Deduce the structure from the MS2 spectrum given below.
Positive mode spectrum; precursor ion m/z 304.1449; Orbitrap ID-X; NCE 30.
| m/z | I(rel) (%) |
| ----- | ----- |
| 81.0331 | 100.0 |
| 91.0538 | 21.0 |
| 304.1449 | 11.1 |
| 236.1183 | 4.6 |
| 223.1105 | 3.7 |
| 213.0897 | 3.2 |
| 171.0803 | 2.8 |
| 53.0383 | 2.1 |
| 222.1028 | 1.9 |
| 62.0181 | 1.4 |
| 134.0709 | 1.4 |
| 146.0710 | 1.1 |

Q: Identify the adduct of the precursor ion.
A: [M+H]+
Q: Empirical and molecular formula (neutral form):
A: C19H17N3O
Q: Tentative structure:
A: c1ccc(Cn2c(NCc3ccco3)nc3ccccc32)cc1
